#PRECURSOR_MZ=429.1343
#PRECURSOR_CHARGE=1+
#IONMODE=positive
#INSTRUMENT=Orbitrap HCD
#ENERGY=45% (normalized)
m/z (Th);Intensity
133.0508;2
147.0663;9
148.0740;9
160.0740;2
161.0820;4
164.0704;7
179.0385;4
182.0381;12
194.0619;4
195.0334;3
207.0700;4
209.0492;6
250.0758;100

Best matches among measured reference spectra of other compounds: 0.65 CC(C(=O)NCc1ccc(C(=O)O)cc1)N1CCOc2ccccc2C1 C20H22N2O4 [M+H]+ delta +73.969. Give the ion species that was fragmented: [M+H]+. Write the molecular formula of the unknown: C19H20N6O4S. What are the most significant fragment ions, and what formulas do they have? 250.0758 C10H12N5OS+; 164.0704 C9H10NO2+. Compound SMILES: O=C(Cn1nc2c(N3CCSCC3)nccn2c1=O)Nc1ccc2c(c1)OCCO2.
